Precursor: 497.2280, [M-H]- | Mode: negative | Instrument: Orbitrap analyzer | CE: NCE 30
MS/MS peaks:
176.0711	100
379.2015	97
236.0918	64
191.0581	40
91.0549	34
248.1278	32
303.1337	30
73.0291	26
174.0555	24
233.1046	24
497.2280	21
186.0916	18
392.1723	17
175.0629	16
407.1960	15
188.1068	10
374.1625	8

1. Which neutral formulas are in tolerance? C31H34N2O2S (+2.4 ppm), C27H34N2O7 (-2.7 ppm), C23H35F5N2O2S (+2.7 ppm); 120 CHNOPSFCl formulas within 5 ppm
2. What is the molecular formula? C27H34N2O7
3. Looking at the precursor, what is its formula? C27H33N2O7-
4. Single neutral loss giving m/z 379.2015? C4H6O4
5. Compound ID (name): Moexipril
6. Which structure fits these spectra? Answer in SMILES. CCOC(=O)C(CCc1ccccc1)NC(C)C(=O)N1Cc2cc(OC)c(OC)cc2CC1C(=O)O
